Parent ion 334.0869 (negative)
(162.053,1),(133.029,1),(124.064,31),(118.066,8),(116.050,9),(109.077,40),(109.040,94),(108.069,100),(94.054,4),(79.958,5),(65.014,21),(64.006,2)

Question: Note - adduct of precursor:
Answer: [M-H]-
Question: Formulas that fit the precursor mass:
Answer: C13H11F2N7O2 (-0.2 ppm), C15H17N3O4S (+0.6 ppm), C11H24F2NO2PS2 (-3.7 ppm), C15H20ClF2NOS (+5.8 ppm), C13H16F3N3O2S (+7.9 ppm); 75 CHNOPSFCl formulas within 10 ppm
Question: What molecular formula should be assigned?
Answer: C15H17N3O4S
Question: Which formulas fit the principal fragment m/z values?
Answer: 109.077 C6H9N2-; 108.069 C6H8N2-; 65.014 C3HN2-
Question: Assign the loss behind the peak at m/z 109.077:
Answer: C9H7NO4S
Question: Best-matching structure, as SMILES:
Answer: [nH]1cc(S(=O)(=O)N2CCc3cccc(C(=O)O)c32)nc1C(C)C
Question: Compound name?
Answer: 1-{[2-(propan-2-yl)-1H-imidazol-4-yl]sulfonyl}-2,3-dihydro-1H-indole-7-carboxylic acid
Question: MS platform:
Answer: Bruker timsTOF Pro 2
Question: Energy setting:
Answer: 60 eV
Question: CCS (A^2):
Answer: 171.2
